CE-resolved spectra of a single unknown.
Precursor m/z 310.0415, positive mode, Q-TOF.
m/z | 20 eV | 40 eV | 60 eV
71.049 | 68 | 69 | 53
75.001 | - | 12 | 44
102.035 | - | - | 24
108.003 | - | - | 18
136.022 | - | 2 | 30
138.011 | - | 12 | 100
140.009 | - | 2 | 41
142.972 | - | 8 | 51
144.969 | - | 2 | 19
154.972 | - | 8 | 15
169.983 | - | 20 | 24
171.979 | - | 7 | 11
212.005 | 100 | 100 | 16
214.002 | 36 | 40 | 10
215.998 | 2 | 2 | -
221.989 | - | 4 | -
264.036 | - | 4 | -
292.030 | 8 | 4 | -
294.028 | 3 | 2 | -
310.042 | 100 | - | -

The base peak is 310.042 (C13H13ClN3O2S+) when the collision energy is low and 138.011 (C5H4N3S+) when it is high.
Q: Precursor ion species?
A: [M+H]+
Q: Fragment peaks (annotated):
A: 212.005 C8H7ClN3S+, 138.011 C5H4N3S+, 71.049 C4H7O+
Q: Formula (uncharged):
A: C13H12ClN3O2S
Q: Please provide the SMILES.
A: O=C(Nc1nsc(-c2ccccc2Cl)n1)C1CCCO1
Q: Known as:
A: (2R)-N-[5-(2-chlorophenyl)-1,2,4-thiadiazol-3-yl]oxolane-2-carboxamide
